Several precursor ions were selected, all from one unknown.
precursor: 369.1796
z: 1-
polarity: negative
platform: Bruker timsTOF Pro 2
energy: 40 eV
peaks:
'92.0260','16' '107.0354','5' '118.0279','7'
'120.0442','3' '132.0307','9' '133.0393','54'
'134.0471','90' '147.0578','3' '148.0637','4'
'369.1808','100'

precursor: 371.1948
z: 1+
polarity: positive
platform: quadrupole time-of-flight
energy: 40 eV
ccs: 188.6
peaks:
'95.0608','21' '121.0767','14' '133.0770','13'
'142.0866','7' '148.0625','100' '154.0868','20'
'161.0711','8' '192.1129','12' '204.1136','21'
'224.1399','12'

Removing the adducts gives 370.1869 from 369.1796 as [M-H]-; 370.1875 from 371.1948 as [M+H]+.
Formula	C17H22N8O2
Fragments	from the [M-H]- precursor, 148.0637 C6H6N5-, 134.0471 C5H4N5-, 133.0393 C7H5N2O-, 132.0307 C5H2N5-
Smiles	COCCN1C(=O)CC(CNc2ncnc3[nH]ncc23)C1c1cnn(C)c1
